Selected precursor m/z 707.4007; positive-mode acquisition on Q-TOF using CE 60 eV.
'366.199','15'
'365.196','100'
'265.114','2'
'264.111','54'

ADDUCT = [2M+Na]+
FORMULA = C19H26N4O2
FRAGMENTS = 264.111 C14H15N3NaO+
SMILES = C(CCc1ccccc1)n1ccnc1CNC(=O)N1CCOCC1C
